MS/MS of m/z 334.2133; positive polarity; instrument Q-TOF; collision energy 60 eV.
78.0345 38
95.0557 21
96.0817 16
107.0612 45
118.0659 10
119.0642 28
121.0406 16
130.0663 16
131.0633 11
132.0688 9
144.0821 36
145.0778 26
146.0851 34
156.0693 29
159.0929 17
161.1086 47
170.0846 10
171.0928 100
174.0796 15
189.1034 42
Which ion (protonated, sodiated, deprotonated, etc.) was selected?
[M+H]+
Best-fit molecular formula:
C18H27N3O3
What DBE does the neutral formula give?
7
Which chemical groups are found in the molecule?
amide, alcohol, methoxy, pyridine, piperidine, pyrrolidine
In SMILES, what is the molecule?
COCC1(O)CCN(C(=O)C2CN(c3ccccn3)CC2C)CC1
